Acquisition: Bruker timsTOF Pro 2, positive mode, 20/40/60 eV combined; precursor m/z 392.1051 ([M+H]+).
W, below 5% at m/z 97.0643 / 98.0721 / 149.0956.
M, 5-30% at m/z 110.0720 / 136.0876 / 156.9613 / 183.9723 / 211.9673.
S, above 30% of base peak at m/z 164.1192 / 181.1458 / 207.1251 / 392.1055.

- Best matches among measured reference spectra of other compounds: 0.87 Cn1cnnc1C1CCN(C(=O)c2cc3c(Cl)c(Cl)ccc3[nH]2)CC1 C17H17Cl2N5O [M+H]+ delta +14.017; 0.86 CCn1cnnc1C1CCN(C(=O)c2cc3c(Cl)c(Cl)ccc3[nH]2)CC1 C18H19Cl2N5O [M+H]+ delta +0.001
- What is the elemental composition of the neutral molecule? C18H19Cl2N5O
- What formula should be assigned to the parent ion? C18H20Cl2N5O+
- Which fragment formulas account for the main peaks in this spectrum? 211.9673 C9H4Cl2NO+, 183.9723 C8H4Cl2N+, 181.1458 C9H17N4+
- What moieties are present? amide; benzene ring; indole; piperidine; aryl chloride
- Assigned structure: Cn1cnnc1CC1CCN(C(=O)c2[nH]c3ccc(Cl)cc3c2Cl)CC1
